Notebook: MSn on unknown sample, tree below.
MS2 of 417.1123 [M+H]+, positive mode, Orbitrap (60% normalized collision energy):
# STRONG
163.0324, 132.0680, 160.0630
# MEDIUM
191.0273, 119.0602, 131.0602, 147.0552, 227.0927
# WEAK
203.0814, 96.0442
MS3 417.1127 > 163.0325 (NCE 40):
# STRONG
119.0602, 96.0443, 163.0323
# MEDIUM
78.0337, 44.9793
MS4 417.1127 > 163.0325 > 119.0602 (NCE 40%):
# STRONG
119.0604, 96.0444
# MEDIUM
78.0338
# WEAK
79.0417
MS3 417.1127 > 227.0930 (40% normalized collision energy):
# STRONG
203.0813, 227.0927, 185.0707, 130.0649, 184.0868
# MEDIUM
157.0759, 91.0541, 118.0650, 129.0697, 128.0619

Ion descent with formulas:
C21H17N6O2S+ -(C13H10N4O2)-> C8H7N2S+ -(CS)-> C7H7N2+
C21H17N6O2S+ -(C9H6N2OS)-> C12H11N4O+
{"formula": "C21H16N6O2S", "smiles": "Cc1ccc(-c2cc3c(=O)[nH]nc(SCc4cc(=O)n5ccccc5n4)n3n2)cc1"}
